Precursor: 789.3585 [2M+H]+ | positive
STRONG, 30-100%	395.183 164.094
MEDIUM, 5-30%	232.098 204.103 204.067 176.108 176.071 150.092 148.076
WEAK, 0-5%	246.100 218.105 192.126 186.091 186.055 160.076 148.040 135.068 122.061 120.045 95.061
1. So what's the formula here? C20H22N6O3
2. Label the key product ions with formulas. 395.183 C20H23N6O3+, 164.094 C7H10N5+, 150.092 C9H12NO+
3. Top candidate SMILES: CCNc1cnc(-c2noc(C3CC(=O)N(c4ccccc4OCC)C3)n2)cn1
4. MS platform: Bruker timsTOF Pro 2
5. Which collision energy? 60 eV
6. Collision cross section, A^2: 268.4
